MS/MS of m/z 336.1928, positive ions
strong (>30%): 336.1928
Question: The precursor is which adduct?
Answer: [M+H]+
Question: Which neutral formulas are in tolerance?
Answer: C18H21N7 (-1.0 ppm), C20H24F3N (-1.7 ppm), C15H30NO5P (-1.9 ppm), C16H30ClNO4 (-2.4 ppm); 12 CHNOPSFCl formulas within 5 ppm
Question: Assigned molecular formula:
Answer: C18H21N7
Question: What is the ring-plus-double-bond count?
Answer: 12
Question: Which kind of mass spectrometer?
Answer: Orbitrap ID-X
Question: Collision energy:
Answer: NCE 20
